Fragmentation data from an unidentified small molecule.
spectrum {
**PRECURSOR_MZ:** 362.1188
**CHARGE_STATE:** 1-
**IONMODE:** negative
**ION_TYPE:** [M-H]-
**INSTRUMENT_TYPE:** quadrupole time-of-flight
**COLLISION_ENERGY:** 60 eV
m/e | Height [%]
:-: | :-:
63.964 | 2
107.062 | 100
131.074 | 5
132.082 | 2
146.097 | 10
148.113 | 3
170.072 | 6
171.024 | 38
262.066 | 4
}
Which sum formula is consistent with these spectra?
C17H21N3O4S
Give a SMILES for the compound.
CCC(Cc1ccc(NS(=O)(=O)c2cnc3n2CCC3)cc1)C(=O)O
